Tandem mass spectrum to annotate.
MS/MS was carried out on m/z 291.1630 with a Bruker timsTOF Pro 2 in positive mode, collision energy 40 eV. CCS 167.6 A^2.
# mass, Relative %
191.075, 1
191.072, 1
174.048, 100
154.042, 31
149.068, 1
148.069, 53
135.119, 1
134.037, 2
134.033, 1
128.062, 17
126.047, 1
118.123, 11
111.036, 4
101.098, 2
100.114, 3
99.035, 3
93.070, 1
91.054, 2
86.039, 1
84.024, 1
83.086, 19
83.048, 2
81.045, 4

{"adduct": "[M+H]+", "formula": "C12H20F2N4O2", "smiles": "CC(C)(C)C(CO)NC(=O)Nc1ccn(CC(F)F)n1"}
